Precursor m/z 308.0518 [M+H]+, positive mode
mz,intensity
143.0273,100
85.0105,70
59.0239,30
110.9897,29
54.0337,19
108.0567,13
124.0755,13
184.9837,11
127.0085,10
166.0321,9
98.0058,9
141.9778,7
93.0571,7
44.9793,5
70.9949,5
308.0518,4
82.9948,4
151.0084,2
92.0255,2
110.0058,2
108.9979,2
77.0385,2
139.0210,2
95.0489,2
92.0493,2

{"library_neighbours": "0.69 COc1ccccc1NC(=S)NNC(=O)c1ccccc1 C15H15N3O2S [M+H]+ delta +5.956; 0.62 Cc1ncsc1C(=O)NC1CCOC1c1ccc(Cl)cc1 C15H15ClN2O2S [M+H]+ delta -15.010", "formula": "C13H13N3O2S2", "precursor_ion": "C13H14N3O2S2+", "fragments": "143.0273 C5H7N2OS+, 124.0755 C7H10NO+, 110.9897 C5H3OS+, 85.0105 C4H5S+, 59.0239 CH3N2O+", "rdbe": "9", "smiles": "COc1ccc(NC(=S)NNC(=O)c2cccs2)cc1", "name": "1-(4-methoxyphenyl)-3-(thiophene-2-carbonylamino)thiourea", "instrument": "Orbitrap ID-X, MSn scans merged into one pseudo-MS2", "collision_energy": "merged NCE 15/20/40/60"}
